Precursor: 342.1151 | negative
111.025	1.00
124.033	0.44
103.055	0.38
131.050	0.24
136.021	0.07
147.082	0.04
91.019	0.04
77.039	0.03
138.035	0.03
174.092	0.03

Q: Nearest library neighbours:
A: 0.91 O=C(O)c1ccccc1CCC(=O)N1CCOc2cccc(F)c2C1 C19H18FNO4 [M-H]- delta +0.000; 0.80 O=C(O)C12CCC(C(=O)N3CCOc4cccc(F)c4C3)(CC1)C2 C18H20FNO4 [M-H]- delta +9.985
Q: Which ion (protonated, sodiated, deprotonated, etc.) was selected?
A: [M-H]-
Q: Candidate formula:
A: C19H18FNO4
Q: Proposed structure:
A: O=C(O)c1ccccc1CCC(=O)N1CCOc2ccc(F)cc2C1
Q: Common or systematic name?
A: 2-[3-(7-fluoro-2,3,4,5-tetrahydro-1,4-benzoxazepin-4-yl)-3-oxopropyl]benzoic acid
Q: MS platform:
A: Bruker timsTOF Pro 2
Q: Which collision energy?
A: 60 eV
Q: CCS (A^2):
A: 179.2
